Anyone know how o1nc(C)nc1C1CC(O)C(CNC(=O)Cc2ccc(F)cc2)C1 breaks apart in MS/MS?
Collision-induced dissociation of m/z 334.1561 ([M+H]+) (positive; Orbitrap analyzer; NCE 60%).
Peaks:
42.0338 2 C2H4N+
56.0494 3 C3H6N+
67.0541 5 C5H7+
77.0385 3 C6H5+
79.0541 80 C6H7+
85.0394 2 C3H5N2O+
94.0651 4 C6H8N+
95.0490 9 C6H7O+
107.0490 44
109.0447 100 C7H6F+
122.0600 5 C7H8NO+
163.0867 27 C9H11N2O+
